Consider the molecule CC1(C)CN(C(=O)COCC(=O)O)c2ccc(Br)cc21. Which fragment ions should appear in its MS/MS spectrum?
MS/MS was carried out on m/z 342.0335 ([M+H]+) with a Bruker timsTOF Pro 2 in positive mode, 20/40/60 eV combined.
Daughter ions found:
117.0580 12, 130.0653 10, 132.0815 5, 144.0812 100 = C10H10N+, 147.1046 5 = C10H13N+, 158.0967 14 = C11H12N+, 159.1042 23 = C11H13N+, 172.0759 10 = C11H10NO+, 187.0994 20 = C12H13NO+, 202.0868 12 = C12H12NO2+, 207.9759 7 = C9H7BrN+, 217.1098 15 = C13H15NO2+, 226.0228 7 = C10H13BrN+, 238.0230 69 = C11H13BrN+, 296.0284 80 = C13H15BrNO2+, 342.0342 46 = C14H17BrNO4+
